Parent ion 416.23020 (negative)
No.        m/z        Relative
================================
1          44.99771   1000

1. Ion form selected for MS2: [M+HCOO]-
2. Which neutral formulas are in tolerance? C20H29N5O2 (-0.3 ppm), C17H33ClF3N3 (+1.3 ppm), C12H33N7O4S (+1.4 ppm), C17H30FN5O3 (-3.4 ppm); 15 CHNOPSFCl formulas within 5 ppm
3. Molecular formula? C20H29N5O2
4. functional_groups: tertiary amine; urea; benzene ring; piperidine
5. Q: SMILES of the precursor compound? C1c2ccccc2CCN1CCNC(=O)N1CCC(N2CCNC2=O)CC1
6. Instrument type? Orbitrap ID-X
7. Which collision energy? NCE 60%
